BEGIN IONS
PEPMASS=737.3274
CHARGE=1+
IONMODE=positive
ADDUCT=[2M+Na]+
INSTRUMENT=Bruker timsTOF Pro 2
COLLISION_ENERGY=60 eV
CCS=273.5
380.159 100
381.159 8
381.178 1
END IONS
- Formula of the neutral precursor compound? C19H23N3O4
- Which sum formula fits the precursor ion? C38H46N6NaO8+
